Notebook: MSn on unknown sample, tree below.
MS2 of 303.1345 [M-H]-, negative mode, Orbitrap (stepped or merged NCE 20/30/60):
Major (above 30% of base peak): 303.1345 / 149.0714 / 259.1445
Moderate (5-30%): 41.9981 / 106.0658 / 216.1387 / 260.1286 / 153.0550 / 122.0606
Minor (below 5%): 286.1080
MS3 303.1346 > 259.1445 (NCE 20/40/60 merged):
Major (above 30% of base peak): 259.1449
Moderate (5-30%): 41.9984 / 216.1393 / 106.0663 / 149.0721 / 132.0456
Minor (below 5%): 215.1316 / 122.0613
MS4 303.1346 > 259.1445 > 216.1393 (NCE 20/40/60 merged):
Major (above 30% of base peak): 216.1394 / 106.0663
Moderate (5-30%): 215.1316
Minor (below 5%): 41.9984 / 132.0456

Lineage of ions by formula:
C16H19N2O4- -(CO2)-> C15H19N2O2- -(CHNO)-> C14H18NO-
1. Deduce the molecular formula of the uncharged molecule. C16H20N2O4
2. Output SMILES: NC(=O)Cc1ccc(NC(=O)C2CCCC(C(=O)O)C2)cc1
